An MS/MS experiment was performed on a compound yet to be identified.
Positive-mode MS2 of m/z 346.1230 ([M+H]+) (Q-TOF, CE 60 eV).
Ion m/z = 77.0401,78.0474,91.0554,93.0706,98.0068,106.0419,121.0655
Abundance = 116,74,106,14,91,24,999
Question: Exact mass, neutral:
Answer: 345.1147
Question: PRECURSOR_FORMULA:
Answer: C17H20N3O3S+
Question: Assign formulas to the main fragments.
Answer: 121.0655 C8H9O+; 91.0554 C7H7+; 77.0401 C6H5+
Question: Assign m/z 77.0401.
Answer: C6H5+
Question: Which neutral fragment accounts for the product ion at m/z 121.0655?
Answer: C9H11N3O2S
Question: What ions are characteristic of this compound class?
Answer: 121.0655 = methoxybenzyl, 91.0554 = benzyl/tropylium, 77.0401 = phenyl
Question: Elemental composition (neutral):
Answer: C17H19N3O3S
Question: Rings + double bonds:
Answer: 10
Question: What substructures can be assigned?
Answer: amide; lactam; methoxy; benzene ring; thiazole
Question: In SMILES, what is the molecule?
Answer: COc1ccc(CN2CC(C(=O)NCc3nccs3)CC2=O)cc1
